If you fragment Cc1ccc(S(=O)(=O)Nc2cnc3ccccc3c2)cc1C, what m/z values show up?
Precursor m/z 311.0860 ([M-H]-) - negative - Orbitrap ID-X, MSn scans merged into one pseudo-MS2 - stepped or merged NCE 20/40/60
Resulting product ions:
mz = [65.0144,116.0506,119.0501,121.0658,141.0458,143.0613,169.0319,230.0849,243.0927,244.1006,245.1082,247.1239,311.0860];
relInt = [0.04,0.35,0.03,0.22,0.20,0.95,0.02,0.03,0.07,0.04,0.69,0.33,1.00];
